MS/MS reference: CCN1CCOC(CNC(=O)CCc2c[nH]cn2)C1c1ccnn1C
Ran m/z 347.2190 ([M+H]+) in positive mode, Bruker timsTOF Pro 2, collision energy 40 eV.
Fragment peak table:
ions <- data.frame(masses = c(72.080, 81.045, 95.061, 100.076, 123.056, 125.071, 126.092, 196.145, 208.144),
  heights = c(4.3, 20.4, 13.6, 3.9, 100.0, 21.3, 19.3, 4.2, 4.1),
  annotation = c("C4H10N+", "C4H5N2+", "C5H7N2+", "C5H10NO+", "C6H7N2O+", "C6H9N2O+", "C7H12NO+", "C10H18N3O+", "C11H18N3O+"))
Ion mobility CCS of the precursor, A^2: 183.8
